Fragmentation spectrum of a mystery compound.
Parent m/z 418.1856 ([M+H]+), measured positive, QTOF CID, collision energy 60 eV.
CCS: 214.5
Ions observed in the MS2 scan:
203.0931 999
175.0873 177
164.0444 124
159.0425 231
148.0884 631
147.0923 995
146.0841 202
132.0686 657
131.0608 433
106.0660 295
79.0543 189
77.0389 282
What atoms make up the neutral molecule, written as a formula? C21H22F3N5O. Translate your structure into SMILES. Cc1nn(C)c(C)c1-c1cc(C(=O)NC2CC(c3cccc(C(F)(F)F)c3)C2)[nH]n1.
